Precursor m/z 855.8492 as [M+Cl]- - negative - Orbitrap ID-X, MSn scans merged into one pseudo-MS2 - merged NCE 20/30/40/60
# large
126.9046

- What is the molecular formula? C19H26I3N3O9
- Fragment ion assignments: 126.9046 I-
- How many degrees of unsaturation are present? 7
- Which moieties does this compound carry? amide; alcohol; benzene ring
- Structure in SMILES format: CC(=O)N(CC(O)CO)c1c(I)c(C(=O)NCC(O)CO)c(I)c(C(=O)NCC(O)CO)c1I
- Name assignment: iohexol
